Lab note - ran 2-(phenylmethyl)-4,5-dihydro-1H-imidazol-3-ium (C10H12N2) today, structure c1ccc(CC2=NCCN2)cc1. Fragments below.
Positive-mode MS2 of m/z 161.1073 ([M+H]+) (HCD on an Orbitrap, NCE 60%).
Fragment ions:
44.049 43 <C2H6N+>; 65.038 4; 91.054 100 <C7H7+>; 103.054 3 <C8H7+>; 161.108 16 <C10H13N2+>
